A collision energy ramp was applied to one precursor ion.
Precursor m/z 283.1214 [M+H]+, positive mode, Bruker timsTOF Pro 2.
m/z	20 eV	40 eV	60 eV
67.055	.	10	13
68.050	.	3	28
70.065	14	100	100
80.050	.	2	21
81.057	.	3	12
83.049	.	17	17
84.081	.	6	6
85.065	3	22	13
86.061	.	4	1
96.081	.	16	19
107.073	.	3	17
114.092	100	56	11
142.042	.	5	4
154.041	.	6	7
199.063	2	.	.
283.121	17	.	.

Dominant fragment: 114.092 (C6H12NO+) at low energy, 70.065 (C4H8N+) at high energy.
Formula: C14H19ClN2O2
Smiles: Cc1ccc(Cl)cc1NC(=O)CNCC1CCCO1
